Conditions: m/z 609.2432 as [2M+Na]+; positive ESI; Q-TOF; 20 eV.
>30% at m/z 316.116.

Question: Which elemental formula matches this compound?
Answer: C15H19NO5
Question: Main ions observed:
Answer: 316.116 C15H19NNaO5+
